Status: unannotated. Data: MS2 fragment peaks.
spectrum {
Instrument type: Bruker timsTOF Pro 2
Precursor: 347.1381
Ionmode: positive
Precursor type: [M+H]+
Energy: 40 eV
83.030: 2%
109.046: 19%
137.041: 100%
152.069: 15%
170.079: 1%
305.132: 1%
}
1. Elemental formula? C16H18F4N2O2
2. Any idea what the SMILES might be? CC(=O)N1CC(NC(=O)c2ccc(F)c(C)c2)CCC1C(F)(F)F
